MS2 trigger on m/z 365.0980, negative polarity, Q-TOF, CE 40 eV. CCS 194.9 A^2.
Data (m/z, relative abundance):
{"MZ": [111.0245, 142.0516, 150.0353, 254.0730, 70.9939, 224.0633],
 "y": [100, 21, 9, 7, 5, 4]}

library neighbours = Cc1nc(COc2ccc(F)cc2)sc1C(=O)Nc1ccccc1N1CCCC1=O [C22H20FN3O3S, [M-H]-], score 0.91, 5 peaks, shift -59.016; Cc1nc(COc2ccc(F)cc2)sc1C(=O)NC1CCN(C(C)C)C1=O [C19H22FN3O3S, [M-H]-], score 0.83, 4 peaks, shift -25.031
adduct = [M-H]-
candidate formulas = C17H19FN2O4S (+0.9 ppm), C22H16F2O3 (-4.0 ppm), C14H18ClF3N4O2 (-4.8 ppm); 128 CHNOPSFCl formulas within 10 ppm
formula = C17H19FN2O4S
smiles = Cc1nc(COc2ccc(F)cc2)sc1C(=O)NC1(CO)CCOC1
